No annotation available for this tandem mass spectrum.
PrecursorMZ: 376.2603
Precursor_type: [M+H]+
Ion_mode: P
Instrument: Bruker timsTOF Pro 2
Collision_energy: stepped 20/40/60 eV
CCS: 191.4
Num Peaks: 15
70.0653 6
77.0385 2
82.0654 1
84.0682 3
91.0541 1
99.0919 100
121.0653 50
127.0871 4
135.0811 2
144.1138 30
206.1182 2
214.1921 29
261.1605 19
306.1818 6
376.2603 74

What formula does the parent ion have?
C21H34N3O3+
List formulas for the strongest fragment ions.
306.1818 C16H24N3O3+, 261.1605 C15H21N2O2+, 214.1921 C11H24N3O+, 144.1138 C6H14N3O+, 127.0871 C6H11N2O+, 121.0653 C8H9O+, 99.0919 C5H11N2+, 70.0653 C4H8N+
Any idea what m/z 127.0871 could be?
C6H11N2O+
m/z 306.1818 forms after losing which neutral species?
C5H10
Which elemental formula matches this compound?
C21H33N3O3
RDB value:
7
Groups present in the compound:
amide; methoxy; tertiary amine; benzene ring; piperazine
Give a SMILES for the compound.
CCC(C)(C)NC(=O)CN1CCN(C(=O)CCc2ccc(OC)cc2)CC1
